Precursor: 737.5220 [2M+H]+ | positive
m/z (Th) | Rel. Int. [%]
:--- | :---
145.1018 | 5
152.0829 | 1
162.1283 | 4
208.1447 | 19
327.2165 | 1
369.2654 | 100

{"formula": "C22H32N4O", "fragments": "369.2654 C22H33N4O+, 208.1447 C11H18N3O+, 162.1283 C11H16N+, 145.1018 C11H13+", "smiles": "Cc1ccc(CC2CN(C(=O)Nc3cnn(CC(C)C)c3C(C)C)C2)cc1", "instrument": "Bruker timsTOF Pro 2", "collision_energy": "stepped 20/40/60 eV", "ccs": "290.9"}
